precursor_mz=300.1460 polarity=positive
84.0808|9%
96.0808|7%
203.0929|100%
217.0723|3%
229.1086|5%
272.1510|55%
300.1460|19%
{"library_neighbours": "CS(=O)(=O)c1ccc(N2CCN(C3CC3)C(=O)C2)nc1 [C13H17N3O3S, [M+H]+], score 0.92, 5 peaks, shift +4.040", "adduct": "[M+H]+", "neutral_mass": "299.1382", "formula": "C15H17N5O2", "precursor_ion": "C15H18N5O2+", "fragments": "272.1510 C14H18N5O+, 203.0929 C10H11N4O+, 84.0808 C5H10N+", "neutral_losses": "CO (carbon monoxide) to 272.1510", "rdbe": "10", "smiles": "Cc1noc(-c2ccc(N3CCN(C4CC4)C(=O)C3)nc2)n1", "instrument": "Orbitrap ID-X", "collision_energy": "NCE 20%"}
